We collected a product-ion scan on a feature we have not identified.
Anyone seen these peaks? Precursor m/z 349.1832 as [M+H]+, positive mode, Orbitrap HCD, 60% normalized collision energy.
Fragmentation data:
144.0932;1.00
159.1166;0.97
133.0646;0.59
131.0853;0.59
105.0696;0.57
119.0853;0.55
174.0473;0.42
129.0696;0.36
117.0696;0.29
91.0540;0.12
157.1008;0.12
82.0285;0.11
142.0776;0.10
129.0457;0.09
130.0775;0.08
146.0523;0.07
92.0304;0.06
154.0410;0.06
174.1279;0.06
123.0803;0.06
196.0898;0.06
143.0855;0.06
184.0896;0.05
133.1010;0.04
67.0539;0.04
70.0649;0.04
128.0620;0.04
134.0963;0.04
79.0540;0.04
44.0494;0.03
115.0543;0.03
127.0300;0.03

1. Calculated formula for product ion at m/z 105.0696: C8H9+
2. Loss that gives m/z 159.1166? C6H8F2N4O
3. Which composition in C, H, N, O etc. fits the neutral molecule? C18H22F2N4O
4. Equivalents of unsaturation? 9
5. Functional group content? urea, benzene ring, pyrrolidine, pyrazole
6. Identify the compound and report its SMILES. O=C(Nc1cnn(CC(F)F)c1)N1CCC(c2cc(C)cc(C)c2)C1
